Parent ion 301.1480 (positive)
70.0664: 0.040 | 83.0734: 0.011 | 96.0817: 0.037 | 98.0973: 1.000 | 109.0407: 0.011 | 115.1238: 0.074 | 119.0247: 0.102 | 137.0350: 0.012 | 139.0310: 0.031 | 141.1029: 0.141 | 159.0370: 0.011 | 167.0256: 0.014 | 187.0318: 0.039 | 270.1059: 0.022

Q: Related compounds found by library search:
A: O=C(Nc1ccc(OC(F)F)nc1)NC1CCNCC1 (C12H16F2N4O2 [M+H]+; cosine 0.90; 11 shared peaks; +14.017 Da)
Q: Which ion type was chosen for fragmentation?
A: [M+H]+
Q: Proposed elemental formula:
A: C13H18F2N4O2
Q: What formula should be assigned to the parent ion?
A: C13H19F2N4O2+
Q: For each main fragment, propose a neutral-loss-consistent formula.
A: 187.0318 C7H5F2N2O2+; 141.1029 C7H13N2O+; 115.1238 C6H15N2+; 98.0973 C6H12N+; 70.0664 C4H8N+
Q: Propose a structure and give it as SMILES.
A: CN1CCC(NC(=O)Nc2ccc(OC(F)F)nc2)CC1
Q: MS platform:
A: Bruker timsTOF Pro 2
Q: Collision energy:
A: 40 eV
Q: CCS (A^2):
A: 173.1
